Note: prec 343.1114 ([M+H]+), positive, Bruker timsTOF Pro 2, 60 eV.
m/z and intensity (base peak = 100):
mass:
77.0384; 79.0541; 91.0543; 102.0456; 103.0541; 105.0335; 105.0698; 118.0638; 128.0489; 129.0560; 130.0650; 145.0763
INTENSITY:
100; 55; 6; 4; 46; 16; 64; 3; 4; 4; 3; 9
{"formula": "C18H18N2O3S", "smiles": "Cc1ccc(S(=O)(=O)Nc2c(C)noc2-c2ccccc2)cc1C"}
